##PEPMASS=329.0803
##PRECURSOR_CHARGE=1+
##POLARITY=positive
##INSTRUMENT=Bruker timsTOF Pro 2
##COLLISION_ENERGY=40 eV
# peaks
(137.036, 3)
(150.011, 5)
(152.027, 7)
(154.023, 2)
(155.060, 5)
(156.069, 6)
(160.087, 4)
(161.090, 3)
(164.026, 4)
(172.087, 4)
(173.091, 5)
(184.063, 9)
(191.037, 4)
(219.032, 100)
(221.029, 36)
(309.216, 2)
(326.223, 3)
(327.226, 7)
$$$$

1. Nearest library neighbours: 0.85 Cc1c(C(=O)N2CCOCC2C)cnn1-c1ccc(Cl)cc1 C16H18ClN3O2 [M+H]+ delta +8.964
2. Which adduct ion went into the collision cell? [M+H]+
3. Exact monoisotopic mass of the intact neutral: 328.0727
4. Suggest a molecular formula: C16H13ClN4O2
5. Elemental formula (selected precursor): C16H14ClN4O2+
6. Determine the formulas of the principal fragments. 219.032 C11H8ClN2O+, 191.037 C10H8ClN2+, 172.087 C10H10N3+, 156.069 C10H8N2+, 155.060 C10H7N2+
7. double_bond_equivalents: 12
8. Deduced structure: Cc1c(C(=O)Nc2cccnc2O)cnn1-c1ccccc1Cl
